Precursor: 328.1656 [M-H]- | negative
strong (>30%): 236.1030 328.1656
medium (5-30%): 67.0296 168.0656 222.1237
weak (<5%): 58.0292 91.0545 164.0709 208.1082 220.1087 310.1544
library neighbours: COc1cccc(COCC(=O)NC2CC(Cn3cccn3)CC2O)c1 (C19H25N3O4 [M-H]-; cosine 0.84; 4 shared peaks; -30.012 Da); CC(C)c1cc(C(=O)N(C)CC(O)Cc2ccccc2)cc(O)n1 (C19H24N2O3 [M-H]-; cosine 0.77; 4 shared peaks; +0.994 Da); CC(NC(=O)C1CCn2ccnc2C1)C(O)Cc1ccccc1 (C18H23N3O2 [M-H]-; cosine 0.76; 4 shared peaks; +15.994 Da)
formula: C18H23N3O3
groups: amide; alcohol; benzene ring; imidazole
smiles: C1C(Cn2ccnc2)CC(NC(=O)COCc2ccccc2)C1O
instrument: Orbitrap ID-X
collision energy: NCE 20%
